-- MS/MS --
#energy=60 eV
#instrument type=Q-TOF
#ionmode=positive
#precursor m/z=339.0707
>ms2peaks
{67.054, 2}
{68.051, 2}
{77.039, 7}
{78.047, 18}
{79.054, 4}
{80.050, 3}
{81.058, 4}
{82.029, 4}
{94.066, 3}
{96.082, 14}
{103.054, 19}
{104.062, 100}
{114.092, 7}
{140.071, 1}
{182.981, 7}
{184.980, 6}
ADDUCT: [M+H]+
NEUTRAL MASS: 338.0630
FORMULA: C15H19BrN2O2
SMILES: CC(NC(=O)N1CC2CCC(C1)O2)c1ccc(Br)cc1
